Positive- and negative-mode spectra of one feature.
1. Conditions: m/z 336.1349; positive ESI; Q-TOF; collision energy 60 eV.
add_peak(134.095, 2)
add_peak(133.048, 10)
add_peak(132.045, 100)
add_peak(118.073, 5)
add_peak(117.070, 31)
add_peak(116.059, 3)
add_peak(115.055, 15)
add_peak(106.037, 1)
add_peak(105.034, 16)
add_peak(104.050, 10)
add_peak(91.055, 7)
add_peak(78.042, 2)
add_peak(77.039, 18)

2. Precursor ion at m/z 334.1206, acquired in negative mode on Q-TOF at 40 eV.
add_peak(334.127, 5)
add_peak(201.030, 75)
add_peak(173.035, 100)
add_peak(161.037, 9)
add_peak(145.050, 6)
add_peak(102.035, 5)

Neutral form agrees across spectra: 335.1276 from 336.1349 as [M+H]+, 335.1279 from 334.1206 as [M-H]-.
Question: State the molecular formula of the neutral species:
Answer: C19H17N3O3
Question: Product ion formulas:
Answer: from the [M-H]- precursor, 201.030 C10H5N2O3-, 173.035 C9H5N2O2-, 161.037 C8H5N2O2-, 102.035 C7H4N-
Question: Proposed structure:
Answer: CC1c2ccccc2CN1C(=O)Cn1c(=O)[nH]c(=O)c2ccccc21
